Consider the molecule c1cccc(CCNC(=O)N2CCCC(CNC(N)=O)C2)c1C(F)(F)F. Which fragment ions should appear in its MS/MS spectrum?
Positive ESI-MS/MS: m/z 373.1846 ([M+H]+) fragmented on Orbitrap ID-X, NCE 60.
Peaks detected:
High, >30%: 44.0495 [C2H6N+],81.0698 [C6H9+],96.0807 [C6H10N+],98.0963 [C6H12N+],141.1023 [C7H13N2O+]. Mid, 5-30%: 79.0541 [C6H7+],124.0756 [C7H10NO+],150.0714 [C9H9FN+].
